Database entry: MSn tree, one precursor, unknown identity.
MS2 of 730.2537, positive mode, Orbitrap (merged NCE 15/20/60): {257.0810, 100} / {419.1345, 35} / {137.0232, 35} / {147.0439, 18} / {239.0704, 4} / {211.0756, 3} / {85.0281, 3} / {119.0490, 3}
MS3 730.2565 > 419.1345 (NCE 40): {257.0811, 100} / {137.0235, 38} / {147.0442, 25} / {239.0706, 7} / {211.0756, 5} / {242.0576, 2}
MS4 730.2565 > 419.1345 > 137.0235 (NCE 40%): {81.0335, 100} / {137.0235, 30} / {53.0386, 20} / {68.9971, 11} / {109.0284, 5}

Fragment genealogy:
C32H44NO18+ -(C11H21NO9)-> C21H23O9+ -(C14H18O6)-> C7H5O3+
{"adduct": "[M+NH4]+", "formula": "C32H40O18", "class": "Phenylpropanoids and polyketides > Flavonoids > Flavonoid glycosides", "smiles": "O=C1CC(c2ccc(OC3OC(CO)C(O)C(O)C3OC3OCC(O)(CO)C3O)cc2)Oc2cc(OC3OC(CO)C(O)C(O)C3O)ccc21", "name": "Glucoquiritin apioside"}
